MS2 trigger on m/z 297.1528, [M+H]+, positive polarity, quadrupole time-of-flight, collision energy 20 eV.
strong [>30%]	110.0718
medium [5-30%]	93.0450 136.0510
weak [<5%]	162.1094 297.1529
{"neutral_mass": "296.1449", "precursor_ion": "C14H19F2N4O+", "fragments": "136.0510 C6H6N3O+; 110.0718 C5H8N3+; 93.0450 C5H5N2+", "formula": "C14H18F2N4O", "rdbe": "7", "groups": "urea", "smiles": "O=C(NCc1cnccn1)NC1CCC2(CC1)CC2(F)F"}
